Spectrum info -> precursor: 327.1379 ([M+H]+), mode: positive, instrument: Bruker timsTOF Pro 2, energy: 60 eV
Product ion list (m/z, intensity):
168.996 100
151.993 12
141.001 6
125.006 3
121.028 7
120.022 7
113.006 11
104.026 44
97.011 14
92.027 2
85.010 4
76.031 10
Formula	C15H22N2O4S
Smiles	CC(NC(=O)c1ccccc1S(=O)(=O)C(C)C)C(=O)N(C)C
